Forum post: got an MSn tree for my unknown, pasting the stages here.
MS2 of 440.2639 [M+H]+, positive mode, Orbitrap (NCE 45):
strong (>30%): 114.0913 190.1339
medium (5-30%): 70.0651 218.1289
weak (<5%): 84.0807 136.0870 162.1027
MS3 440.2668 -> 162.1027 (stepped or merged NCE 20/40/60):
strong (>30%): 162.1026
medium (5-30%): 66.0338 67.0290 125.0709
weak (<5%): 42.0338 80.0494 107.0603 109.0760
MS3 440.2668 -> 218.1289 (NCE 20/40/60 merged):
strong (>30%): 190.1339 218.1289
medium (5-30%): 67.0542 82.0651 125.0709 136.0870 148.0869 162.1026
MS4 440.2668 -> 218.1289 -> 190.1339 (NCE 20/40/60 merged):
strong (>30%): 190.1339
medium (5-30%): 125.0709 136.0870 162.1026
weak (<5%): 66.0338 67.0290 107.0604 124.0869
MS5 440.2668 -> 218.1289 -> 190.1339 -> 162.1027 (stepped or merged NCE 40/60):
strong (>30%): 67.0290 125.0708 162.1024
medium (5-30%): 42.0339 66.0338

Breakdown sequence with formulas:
C24H34N5O3+ -(C15H22N2O3)-> C9H12N3+
C24H34N5O3+ -(C12H18N2O2)-> C12H16N3O+ -(CO)-> C11H16N3+ -(C2H4)-> C9H12N3+
Q: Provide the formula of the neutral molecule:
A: C24H33N5O3
Q: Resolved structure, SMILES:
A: Cc1cc(C)nc(N2CCCC(C(=O)Nc3ccccc3OCCN3CCOCC3)C2)n1
Q: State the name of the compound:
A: EiM08-38574
